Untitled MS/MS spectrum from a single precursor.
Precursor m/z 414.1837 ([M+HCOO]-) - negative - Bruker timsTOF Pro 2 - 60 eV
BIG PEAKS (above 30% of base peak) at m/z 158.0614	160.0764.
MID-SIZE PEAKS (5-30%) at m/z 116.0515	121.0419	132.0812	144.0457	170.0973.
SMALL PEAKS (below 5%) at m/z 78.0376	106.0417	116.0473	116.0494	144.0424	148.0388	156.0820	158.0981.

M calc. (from [M+HCOO]-): 414.1837 - 44.9982 = 369.1855 Da
Accurate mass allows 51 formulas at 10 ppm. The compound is C21H24FN3O2 (+0.7 ppm, 11 rings plus double bonds).
Candidate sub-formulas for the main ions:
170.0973 C12H12N-, loss of C10H13FN2O4
160.0764 C10H10NO-, loss of C12H15FN2O3
158.0981 C11H12N-, loss of C11H13FN2O4
158.0614 C10H8NO-, loss of C12H17FN2O3
156.0820 C11H10N-, loss of C11H15FN2O4
144.0457 C9H6NO-, loss of C13H19FN2O3
132.0812 C9H10N-, loss of C13H15FN2O4
Substructure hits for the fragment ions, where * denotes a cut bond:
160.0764 *NC(=O)C(C)Cc1ccccc1*
158.0614 *NC(=O)C(C)Cc1ccccc1*
The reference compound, CC(Cc1ccccc1F)C(=O)NC1CCN(C(=O)c2ccncc2)CC1, has the formula C21H24FN3O2.
Without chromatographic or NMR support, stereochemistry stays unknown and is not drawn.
